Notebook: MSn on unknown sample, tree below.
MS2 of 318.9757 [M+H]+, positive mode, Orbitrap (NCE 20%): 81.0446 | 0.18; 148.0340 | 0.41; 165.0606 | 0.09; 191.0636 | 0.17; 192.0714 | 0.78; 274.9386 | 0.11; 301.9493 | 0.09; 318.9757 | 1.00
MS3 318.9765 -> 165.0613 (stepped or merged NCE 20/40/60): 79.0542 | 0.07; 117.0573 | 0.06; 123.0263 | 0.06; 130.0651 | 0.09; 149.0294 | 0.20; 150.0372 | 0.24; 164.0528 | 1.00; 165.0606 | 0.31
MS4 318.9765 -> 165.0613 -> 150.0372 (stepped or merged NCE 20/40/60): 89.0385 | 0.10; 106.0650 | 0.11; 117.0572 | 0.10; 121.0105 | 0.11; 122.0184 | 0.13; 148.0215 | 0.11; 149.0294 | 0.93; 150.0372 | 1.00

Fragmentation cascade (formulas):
C10H12IN2S+ -(CHIN)-> C9H11NS+ -(CH3)-> C8H8NS+
- MolecularFormula: C10H11IN2S
- Structure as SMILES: Cc1sc(C)c(C2C=CNC=N2)c1I
